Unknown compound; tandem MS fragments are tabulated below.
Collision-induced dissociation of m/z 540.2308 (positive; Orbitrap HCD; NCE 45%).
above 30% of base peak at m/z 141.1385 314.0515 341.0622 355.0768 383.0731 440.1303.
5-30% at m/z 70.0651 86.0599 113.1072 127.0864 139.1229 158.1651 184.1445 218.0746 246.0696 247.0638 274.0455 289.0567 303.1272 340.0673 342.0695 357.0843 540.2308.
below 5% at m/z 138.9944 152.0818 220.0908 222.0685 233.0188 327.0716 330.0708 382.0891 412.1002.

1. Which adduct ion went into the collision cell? [M+H]+
2. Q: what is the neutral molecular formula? C27H34ClN7OS
3. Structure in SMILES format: Cc1sc2c(c1C)C(c1ccc(Cl)cc1)=NC(CC(=O)NCCCN1CCN(C)CC1)c1nnc(C)n1-2
4. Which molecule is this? JQ-35, (S)-
